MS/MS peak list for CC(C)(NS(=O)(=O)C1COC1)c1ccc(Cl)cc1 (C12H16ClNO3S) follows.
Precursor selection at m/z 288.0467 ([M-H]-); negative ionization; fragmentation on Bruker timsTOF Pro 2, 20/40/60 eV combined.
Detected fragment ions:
x = [63.9626, 90.9859, 111.0005, 120.9961, 146.0271, 176.0379, 232.0215, 243.0126, 258.0369, 288.0475]
I = [2, 10, 10, 13, 3, 3, 11, 4, 55, 100]
ann = ["O2S-", "C2H3O2S-", "C6H4Cl-", "C3H5O3S-", "C5H8NO2S-", "C6H10NO3S-", "C9H11ClNO2S-", "C10H10ClNO2S-", "C11H13ClNO2S-", "C12H15ClNO3S-"]
CCS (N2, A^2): 163.4
